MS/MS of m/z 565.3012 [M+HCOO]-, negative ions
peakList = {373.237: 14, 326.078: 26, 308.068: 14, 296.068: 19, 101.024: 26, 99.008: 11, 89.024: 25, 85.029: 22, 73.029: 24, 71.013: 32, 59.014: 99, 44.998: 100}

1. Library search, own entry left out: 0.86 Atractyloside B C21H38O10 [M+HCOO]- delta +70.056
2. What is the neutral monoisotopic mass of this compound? 520.3036
3. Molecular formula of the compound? C29H44O8
4. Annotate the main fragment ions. 373.237 C23H33O4-; 101.024 C4H5O3-; 89.024 C3H5O3-; 85.029 C4H5O2-; 73.029 C3H5O2-; 71.013 C3H3O2-; 59.014 C2H3O2-; 44.998 CHO2-
5. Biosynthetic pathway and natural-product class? Terpenoids / Steroids
6. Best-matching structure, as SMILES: CC1OC(OC2CCC3(C)C(CCC4C3CCC3(C)C(C5=CC(=O)OC5)CCC43O)C2)C(O)C(O)C1O
7. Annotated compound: Evomonoside
8. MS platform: Orbitrap ID-X
9. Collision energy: NCE 60%
